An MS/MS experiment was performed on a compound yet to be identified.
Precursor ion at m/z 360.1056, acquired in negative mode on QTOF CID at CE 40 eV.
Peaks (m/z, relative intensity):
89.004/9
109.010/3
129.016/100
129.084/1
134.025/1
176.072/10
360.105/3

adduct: [M-H]-
formula: C19H17F2NO4
smiles: c1c(F)cc(O)c(C(=O)NC(c2ccc3c(c2)OCCO3)C2CC2)c1F
